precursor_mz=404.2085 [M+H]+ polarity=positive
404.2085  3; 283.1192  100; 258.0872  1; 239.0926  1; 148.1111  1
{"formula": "C23H25N5O2", "fragments": "283.1192 C15H15N4O2+", "name": "5-ETHYL-N-{2-[ETHYL(PHENYL)AMINO]ETHYL}-4-OXO-4H,5H-PYRAZOLO[1,5-A]QUINOXALINE-2-CARBOXAMIDE", "smiles": "c1ccccc1N(CC)CCNC(=O)c1cc2c(=O)n(CC)c3ccccc3n2n1", "instrument": "Orbitrap ID-X", "collision_energy": "30% (normalized)"}
